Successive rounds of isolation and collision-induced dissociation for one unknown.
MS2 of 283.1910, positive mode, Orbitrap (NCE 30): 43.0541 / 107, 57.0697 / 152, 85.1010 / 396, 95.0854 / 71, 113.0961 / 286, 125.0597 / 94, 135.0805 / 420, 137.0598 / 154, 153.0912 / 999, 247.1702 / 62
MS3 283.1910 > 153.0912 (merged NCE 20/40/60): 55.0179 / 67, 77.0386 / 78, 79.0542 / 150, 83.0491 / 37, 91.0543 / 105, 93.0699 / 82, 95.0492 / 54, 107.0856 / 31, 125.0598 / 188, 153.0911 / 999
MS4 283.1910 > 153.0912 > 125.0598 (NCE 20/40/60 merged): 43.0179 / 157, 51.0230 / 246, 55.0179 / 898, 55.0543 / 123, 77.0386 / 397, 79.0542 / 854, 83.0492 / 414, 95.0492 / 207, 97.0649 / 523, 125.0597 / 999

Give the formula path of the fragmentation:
C16H27O4+ -(C7H14O2)-> C9H13O2+ -(C2H4)-> C7H9O2+
Adduct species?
[M+H]+
Formula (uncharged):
C16H26O4
What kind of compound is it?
Organoheterocyclic compounds > Benzopyrans
What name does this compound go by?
Koninginin E
Top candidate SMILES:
CCCCCCC(O)C1CCC2=C(O1)C(O)CCC2=O
Found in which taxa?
Trichoderma koningii, Trichoderma harzianum
